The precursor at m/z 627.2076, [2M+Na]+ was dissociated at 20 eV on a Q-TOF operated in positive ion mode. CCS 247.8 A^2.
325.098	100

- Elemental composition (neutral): C16H18N2O2S
